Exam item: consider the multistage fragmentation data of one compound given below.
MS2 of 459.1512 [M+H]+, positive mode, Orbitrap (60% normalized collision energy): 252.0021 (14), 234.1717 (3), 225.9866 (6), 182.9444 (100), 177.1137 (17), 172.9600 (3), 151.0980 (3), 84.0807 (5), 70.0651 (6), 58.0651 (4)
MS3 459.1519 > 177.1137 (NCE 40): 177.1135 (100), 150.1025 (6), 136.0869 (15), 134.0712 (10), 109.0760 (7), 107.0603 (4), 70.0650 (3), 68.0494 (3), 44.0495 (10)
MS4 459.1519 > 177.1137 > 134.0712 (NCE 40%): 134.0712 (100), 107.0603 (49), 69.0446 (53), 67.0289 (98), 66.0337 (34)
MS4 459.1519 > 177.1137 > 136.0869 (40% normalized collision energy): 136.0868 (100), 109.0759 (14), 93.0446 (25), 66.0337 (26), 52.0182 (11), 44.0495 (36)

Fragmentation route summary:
C21H28BrN6O+ -(C12H15BrN2O)-> C9H13N4+ -(C2H5N)-> C7H8N3+
C21H28BrN6O+ -(C12H15BrN2O)-> C9H13N4+ -(C2H3N)-> C7H10N3+
Neutral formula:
C21H27BrN6O
Molecular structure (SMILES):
Cc1cc(N2CCN(C)CC2)nc(N2CCN(C(=O)c3ccc(Br)cc3)CC2)n1
